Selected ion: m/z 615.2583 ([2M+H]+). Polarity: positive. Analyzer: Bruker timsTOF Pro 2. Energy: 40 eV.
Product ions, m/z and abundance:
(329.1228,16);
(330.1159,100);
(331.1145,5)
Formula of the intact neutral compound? C16H21NO3S
